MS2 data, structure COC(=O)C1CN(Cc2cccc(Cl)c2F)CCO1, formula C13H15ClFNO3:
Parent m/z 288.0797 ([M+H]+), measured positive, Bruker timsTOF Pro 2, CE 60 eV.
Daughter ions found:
strong (>30%): 107.030 143.006
medium (5-30%): 83.030 108.037 116.991
weak (<5%): 123.000
